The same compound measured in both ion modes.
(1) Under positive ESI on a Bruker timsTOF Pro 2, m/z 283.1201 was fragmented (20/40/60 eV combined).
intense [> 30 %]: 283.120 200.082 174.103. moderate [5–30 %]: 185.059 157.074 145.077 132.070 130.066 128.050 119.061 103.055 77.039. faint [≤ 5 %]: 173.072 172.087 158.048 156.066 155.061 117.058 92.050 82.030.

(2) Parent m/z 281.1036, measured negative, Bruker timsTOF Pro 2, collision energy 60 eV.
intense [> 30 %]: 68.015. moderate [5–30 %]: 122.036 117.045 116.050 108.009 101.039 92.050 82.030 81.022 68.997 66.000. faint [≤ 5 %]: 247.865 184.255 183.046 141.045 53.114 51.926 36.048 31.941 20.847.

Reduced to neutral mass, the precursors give 282.1128 from 283.1201 as [M+H]+, 282.1109 from 281.1036 as [M-H]-.
What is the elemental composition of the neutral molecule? C15H14N4O2
Fragmentation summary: from the [M-H]- precursor, 122.036 C5H4N3O-, 108.009 C5H2NO2-, 82.030 C4H4NO-, 68.015 C3H2NO-
Identify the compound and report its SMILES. C(C(=O)Nc1c(C)cnn1-c1ccccc1)c1ccon1
